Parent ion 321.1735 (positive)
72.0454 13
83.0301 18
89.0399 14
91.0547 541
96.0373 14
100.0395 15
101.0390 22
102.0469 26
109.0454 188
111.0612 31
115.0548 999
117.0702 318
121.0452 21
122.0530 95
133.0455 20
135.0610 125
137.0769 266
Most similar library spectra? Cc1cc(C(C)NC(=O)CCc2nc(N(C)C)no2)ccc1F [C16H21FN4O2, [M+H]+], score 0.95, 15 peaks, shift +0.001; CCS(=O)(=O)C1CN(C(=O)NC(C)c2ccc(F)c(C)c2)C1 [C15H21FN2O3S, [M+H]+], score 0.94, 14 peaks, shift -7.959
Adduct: [M+H]+
Formula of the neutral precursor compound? C16H21FN4O2
Name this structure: 3-[3-(dimethylamino)-1,2,4-oxadiazol-5-yl]-N-[(1R)-1-(3-fluoro-4-methylphenyl)ethyl]propanamide
Deduced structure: CC(NC(=O)CCc1nc(N(C)C)no1)c1ccc(C)c(F)c1
Instrument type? Bruker timsTOF Pro 2
CE: 60 eV
